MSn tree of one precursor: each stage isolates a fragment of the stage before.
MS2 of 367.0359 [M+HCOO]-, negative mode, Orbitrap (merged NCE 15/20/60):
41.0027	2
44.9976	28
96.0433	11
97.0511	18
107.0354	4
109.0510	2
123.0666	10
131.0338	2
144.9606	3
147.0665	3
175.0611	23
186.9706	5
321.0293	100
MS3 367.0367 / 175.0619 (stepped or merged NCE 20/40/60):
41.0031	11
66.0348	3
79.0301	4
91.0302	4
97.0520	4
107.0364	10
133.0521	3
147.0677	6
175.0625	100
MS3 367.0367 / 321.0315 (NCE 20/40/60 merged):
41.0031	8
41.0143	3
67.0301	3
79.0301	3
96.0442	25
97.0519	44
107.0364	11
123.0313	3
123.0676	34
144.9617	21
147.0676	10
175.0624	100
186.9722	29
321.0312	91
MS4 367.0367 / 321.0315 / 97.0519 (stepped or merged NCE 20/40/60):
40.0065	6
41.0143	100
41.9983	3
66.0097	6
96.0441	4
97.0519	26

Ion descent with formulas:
C15H13Cl2N4O3-, minus C7H6Cl2O2 gives C8H7N4O-
C15H13Cl2N4O3-, minus CH2O2 gives C14H11Cl2N4O-, minus C11H6Cl2O gives C3H5N4-
1. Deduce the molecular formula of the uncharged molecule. C14H12Cl2N4O
2. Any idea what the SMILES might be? Cc1nc(NCc2ccc(-c3cc(Cl)cc(Cl)c3)o2)n[nH]1
